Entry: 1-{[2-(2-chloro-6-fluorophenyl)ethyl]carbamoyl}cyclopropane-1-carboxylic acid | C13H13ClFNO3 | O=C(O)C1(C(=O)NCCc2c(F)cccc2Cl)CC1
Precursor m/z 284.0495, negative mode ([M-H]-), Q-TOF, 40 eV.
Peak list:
84.045	100	C4H6NO-
143.007	8	C7H5ClF-
149.017	8
191.026	85
